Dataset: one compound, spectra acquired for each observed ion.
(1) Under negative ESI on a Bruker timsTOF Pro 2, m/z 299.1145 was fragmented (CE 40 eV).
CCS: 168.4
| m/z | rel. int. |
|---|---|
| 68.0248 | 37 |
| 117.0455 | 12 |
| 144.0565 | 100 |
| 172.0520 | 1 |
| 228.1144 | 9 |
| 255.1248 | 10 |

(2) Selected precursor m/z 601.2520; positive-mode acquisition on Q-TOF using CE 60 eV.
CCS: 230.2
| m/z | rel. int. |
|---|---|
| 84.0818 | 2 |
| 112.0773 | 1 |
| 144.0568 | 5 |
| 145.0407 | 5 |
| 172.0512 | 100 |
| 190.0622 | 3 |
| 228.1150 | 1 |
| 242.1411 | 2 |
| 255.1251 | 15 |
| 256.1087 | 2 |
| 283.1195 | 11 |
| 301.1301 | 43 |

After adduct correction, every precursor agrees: 300.1218 from 299.1145 as [M-H]-; 300.1224 from 601.2520 as [2M+H]+.
Formula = C15H16N4O3
Fragments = from the [M-H]- precursor, 255.1248 C14H15N4O-, 228.1144 C13H14N3O-, 144.0565 C8H6N3-, 68.0248 C2H2N3-
Name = 1-[3-(1H-1,2,4-triazol-1-yl)benzoyl]piperidine-3-carboxylic acid
Smiles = O=C(O)C1CCCN(C(=O)c2cccc(-n3cncn3)c2)C1
